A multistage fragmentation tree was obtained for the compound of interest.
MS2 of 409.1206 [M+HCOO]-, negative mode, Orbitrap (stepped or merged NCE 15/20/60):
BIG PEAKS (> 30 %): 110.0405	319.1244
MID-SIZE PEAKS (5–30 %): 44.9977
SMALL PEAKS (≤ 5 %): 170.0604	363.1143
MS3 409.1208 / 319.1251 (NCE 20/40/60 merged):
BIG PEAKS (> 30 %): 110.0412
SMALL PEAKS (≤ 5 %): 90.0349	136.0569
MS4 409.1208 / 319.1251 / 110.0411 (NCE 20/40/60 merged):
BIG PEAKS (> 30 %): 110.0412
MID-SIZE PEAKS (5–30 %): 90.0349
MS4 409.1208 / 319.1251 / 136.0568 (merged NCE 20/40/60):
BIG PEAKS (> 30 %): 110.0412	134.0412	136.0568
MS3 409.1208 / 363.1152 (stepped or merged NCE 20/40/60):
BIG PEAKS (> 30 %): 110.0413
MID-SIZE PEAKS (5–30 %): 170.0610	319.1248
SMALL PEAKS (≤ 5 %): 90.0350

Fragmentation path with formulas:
C22H18FN2O5-, minus C2H2O4 gives C20H16FN2O-, minus C14H11NO gives C6H5FN-
C22H18FN2O5-, minus C2H2O4 gives C20H16FN2O-, minus C12H9NO gives C8H7FN-
C22H18FN2O5-, minus CH2O2 gives C21H16FN2O3-
Question: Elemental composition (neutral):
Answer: C21H17FN2O3
Question: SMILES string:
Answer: O=C(NCC1CN(c2ccc(F)cc2)C(=O)O1)c1cccc2ccccc12
